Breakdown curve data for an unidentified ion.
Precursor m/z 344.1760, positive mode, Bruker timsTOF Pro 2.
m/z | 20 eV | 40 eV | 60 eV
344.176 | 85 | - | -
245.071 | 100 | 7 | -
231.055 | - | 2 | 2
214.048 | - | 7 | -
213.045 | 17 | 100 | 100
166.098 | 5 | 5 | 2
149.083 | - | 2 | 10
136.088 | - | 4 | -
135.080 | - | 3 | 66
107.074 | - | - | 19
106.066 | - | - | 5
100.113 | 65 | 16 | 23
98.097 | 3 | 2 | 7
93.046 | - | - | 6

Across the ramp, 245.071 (C8H13N4O3S+) is the base peak at the low end and 213.045 (C7H9N4O2S+) at the high end.
- PRECURSOR_TYPE: [M+H]+
- Note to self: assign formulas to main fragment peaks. 245.071 C8H13N4O3S+; 213.045 C7H9N4O2S+; 149.083 C7H9N4+; 100.113 C6H14N+
- MolecularFormula: C14H25N5O3S
- Molecular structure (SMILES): COCc1nc2n(n1)CCCC2NS(=O)(=O)N1CCCC(C)C1
